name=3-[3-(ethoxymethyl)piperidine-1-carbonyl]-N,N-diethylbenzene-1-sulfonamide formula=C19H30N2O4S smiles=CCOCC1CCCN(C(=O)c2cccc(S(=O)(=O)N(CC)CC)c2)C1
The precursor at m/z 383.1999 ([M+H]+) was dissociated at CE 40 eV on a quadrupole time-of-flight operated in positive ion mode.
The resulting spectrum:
72.0815	2	C4H10N+
77.0390	6	C6H5+
93.0337	3	C6H5O+
105.0338	74	C7H5O+
120.0209	8
121.0287	31	C7H5O2+
164.1072	21
168.9956	93	C7H5O3S+
192.1023	13
240.0692	100	C11H14NO3S+
